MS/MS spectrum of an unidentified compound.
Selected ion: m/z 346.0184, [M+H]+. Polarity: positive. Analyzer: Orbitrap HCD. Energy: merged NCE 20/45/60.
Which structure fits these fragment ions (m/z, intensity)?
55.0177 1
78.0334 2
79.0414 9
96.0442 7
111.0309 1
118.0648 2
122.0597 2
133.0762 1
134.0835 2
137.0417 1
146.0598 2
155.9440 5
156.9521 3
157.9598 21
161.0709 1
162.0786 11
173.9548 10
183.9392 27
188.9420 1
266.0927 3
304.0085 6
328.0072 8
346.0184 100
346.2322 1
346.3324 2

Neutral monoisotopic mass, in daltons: 345.0113
State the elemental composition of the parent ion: C15H13BrN3O2+
Identify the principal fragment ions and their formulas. 183.9392 C6H3BrNO+, 162.0786 C9H10N2O+, 157.9598 C5H5BrN+
The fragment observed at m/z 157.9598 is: C5H5BrN+
What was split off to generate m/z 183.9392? C9H10N2O
Formula: C15H12BrN3O2
IHD? 11
Predicted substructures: amide; lactam; benzene ring; pyridine; aryl bromide
Compound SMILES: O=C1CCc2cc(NC(=O)c3cncc(Br)c3)ccc2N1
Identified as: 5-BROMO-N-(2-OXO-1,2,3,4-TETRAHYDROQUINOLIN-6-YL)PYRIDINE-3-CARBOXAMIDE
